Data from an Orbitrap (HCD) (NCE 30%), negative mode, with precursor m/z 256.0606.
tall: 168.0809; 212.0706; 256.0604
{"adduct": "[M-H]-", "neutral_mass": "257.0688", "candidate_formulas": "C9H12ClN5O2 (-0.3 ppm), C15H12FNS (+1.7 ppm), C8H20NO2PS2 (+2.2 ppm), C14H11NO4 (-3.6 ppm); 13 CHNOPSFCl formulas within 5 ppm", "formula": "C14H11NO4", "fragments": "212.0706 C13H10NO2-; 168.0809 C12H10N-", "smiles": "O=C(O)c1ccc(Nc2ccc(C(=O)O)cc2)cc1", "name": "4,4'-Iminodibenzoic acid"}
